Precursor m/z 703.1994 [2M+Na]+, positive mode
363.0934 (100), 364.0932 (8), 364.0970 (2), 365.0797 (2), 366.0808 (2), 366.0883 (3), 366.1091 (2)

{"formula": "C19H17FN2OS", "precursor_ion": "C38H34F2N4NaO2S2+", "fragments": "363.0934 C19H17FN2NaOS+", "rdbe": "12", "instrument": "Bruker timsTOF Pro 2", "collision_energy": "60 eV", "ccs": "253.0"}
